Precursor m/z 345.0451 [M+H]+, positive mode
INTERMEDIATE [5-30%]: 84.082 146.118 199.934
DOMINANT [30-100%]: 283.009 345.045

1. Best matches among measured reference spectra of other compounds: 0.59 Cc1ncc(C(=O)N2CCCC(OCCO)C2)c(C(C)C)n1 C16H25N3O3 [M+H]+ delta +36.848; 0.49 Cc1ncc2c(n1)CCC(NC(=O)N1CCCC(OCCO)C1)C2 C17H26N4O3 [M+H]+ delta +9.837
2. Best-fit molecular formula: C13H17BrN2O4
3. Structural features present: amide; alcohol; pyridine; piperidine; aryl bromide
4. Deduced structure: O=C(c1c[nH]c(=O)c(Br)c1)N1CCCC(OCCO)C1
5. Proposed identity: 3-bromo-5-[3-(2-hydroxyethoxy)piperidine-1-carbonyl]-1,2-dihydropyridin-2-one
6. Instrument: Bruker timsTOF Pro 2
7. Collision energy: 20 eV
8. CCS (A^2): 169.5
